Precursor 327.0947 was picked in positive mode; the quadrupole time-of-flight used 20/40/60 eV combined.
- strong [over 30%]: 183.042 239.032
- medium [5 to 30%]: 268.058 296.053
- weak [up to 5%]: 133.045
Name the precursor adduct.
[M+H]+
Suggest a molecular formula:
C15H13F3N2O3
Annotated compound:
N-methyl-2-({5-[3-(trifluoromethyl)phenyl]furan-2-yl}formamido)acetamide
Tentative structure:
CNC(=O)CNC(=O)c1ccc(-c2cccc(C(F)(F)F)c2)o1
